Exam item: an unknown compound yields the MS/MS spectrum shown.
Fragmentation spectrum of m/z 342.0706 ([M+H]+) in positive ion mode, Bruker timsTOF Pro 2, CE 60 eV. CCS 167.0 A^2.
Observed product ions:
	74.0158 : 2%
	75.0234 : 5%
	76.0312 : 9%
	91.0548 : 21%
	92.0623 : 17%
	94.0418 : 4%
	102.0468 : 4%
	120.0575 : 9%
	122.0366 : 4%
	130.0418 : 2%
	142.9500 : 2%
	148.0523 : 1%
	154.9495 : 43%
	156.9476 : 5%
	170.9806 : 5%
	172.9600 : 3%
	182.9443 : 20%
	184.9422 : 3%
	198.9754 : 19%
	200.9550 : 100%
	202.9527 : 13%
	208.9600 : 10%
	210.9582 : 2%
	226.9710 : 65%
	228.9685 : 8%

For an [M+H]+ ion, the uncharged species has mass 342.0706 - 1.0073 = 341.0633 Da.
Elemental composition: C15H20BrNO3, +2.0 ppm, RDBE 6.
Going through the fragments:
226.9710 C9H8BrO2+, loss of C6H13NO
208.9600 C9H6BrO+, loss of C6H15NO2
200.9550 C7H6BrO2+, loss of C8H15NO
198.9754 C8H8BrO+, loss of C7H13NO2
182.9443 C7H4BrO+, loss of C8H17NO2
154.9495 C6H4Br+, loss of C9H17NO3
120.0575 C8H8O+, loss of C7H13BrNO2
92.0623 C7H8+, loss of C8H13BrNO3
91.0548 C7H7+, loss of C8H14BrNO3; benzyl/tropylium
Which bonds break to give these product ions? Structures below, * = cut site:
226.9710 *Cc1cc2c(cc1Br)OCCO2
This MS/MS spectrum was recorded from OCC1CCN(Cc2cc3c(cc2Br)OCCO3)CC1, which has the formula C15H20BrNO3.
